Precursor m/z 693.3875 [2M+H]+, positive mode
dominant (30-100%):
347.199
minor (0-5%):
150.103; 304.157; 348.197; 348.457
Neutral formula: C20H22N6
Any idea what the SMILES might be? Cc1ccc(N2CCCN(c3ccnc(-c4ccccc4)n3)CC2)nn1
MS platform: Bruker timsTOF Pro 2
Collision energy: 40 eV
Collision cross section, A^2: 249.1
